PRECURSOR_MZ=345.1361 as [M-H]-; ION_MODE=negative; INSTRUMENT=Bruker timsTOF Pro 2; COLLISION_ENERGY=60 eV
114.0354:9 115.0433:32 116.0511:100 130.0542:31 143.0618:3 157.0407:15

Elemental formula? C20H18N4O2. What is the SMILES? CNC(=O)Cn1ccc2ccc(NC(=O)c3ccc4cc[nH]c4c3)cc21.
